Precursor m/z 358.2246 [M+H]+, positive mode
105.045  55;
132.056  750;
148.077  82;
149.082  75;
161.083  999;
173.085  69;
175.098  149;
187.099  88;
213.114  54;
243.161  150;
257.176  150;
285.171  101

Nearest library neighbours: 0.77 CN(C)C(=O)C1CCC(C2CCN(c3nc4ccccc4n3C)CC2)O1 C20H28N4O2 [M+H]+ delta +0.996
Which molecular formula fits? C19H27N5O2
Give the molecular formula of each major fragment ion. 257.176 C15H21N4+, 161.083 C8H9N4+, 132.056 C7H6N3+
Compound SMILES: C1CC(C2CCC(C(=O)N(C)C)O2)CCN1c1nc(C)nc2[nH]ccc12
MS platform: Bruker timsTOF Pro 2
Collision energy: 60 eV
CCS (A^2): 180.8
